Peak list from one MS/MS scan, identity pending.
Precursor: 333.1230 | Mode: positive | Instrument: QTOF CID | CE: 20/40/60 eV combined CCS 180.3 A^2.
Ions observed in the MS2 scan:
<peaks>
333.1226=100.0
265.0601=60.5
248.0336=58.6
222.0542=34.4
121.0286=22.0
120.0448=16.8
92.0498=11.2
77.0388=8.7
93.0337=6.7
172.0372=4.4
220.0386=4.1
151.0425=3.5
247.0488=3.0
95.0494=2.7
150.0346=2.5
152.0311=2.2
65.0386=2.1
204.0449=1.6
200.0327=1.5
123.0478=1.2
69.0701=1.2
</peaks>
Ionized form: [M+H]+
Formula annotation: C15H16F4N2O2
What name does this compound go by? N-cyclopentyl-4-(2,3,3,3-tetrafluoropropanamido)benzamide
Inferred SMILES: O=C(NC1CCCC1)c1ccc(NC(=O)C(F)C(F)(F)F)cc1
